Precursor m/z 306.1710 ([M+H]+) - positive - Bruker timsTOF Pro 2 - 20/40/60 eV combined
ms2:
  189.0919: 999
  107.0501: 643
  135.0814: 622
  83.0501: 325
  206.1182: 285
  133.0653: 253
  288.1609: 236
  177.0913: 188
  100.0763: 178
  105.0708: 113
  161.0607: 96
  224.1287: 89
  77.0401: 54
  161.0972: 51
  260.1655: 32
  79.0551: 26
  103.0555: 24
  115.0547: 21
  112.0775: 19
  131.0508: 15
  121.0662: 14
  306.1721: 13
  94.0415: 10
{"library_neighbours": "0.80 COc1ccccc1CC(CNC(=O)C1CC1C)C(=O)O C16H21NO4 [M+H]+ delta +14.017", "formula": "C17H23NO4", "precursor_ion": "C17H24NO4+", "fragments": "288.1609 C17H22NO3+, 206.1182 C12H16NO2+, 189.0919 C12H13O2+, 177.0913 C11H13O2+, 135.0814 C9H11O+, 133.0653 C9H9O+, 107.0501 C7H7O+, 83.0501 C5H7O+", "smiles": "C(=O)(O)C(CNC(=O)C1CC1C)Cc1ccc(OCC)cc1"}
